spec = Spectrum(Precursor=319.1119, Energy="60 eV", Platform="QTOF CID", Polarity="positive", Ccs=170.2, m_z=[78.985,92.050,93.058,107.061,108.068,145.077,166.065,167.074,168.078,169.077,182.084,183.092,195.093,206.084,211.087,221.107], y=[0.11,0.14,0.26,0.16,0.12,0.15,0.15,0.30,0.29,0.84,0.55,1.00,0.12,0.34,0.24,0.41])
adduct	[M+H]+
formula	C16H18N2O3S
smiles	CC(C(=O)Nc1ccccc1Nc1ccccc1)S(C)(=O)=O
